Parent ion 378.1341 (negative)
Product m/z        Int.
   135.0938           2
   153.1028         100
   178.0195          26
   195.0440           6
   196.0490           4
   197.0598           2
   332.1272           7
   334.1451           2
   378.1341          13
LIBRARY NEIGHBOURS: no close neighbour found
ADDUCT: [M+HCOO]-
NEUTRAL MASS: 333.1356
CANDIDATE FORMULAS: C9H19F4N7S (+0.1 ppm), C16H20ClN5O (+0.8 ppm), C11H25F2N3O2S2 (+0.8 ppm), C16H25ClFNOS (+8.9 ppm); 55 CHNOPSFCl formulas within 10 ppm
FORMULA: C16H20ClN5O
NEUTRAL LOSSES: CH2O2 (formic acid from the adduct) to 332.1272
SMILES: c1c(CCNC(=O)NC2CC=CCC2C)cnc2c(Cl)cnn12
INSTRUMENT: Bruker timsTOF Pro 2
COLLISION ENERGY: stepped 20/40/60 eV
CCS: 187.5
